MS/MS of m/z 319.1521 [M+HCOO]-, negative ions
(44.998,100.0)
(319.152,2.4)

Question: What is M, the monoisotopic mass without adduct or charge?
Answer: 274.1542
Question: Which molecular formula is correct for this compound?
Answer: C13H18N6O
Question: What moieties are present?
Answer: urea; pyridine
Question: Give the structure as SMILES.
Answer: CC(C)(NC(N)=O)c1cn(CCc2cccnc2)nn1
Question: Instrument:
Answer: Orbitrap ID-X
Question: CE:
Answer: NCE 15
